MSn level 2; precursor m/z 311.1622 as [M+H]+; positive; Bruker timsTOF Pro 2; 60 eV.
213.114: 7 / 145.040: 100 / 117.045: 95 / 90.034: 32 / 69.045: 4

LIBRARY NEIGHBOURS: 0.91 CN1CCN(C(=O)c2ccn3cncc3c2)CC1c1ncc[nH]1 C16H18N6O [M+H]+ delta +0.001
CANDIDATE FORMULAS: C15H22F4O2 (-2.2 ppm), C16H18N6O (+2.3 ppm), C15H25F3OS (-9.3 ppm); 33 CHNOPSFCl formulas within 10 ppm
FORMULA: C16H18N6O
SMILES: CN1CCN(C(=O)c2ccc3[nH]ncc3c2)CC1c1ncc[nH]1
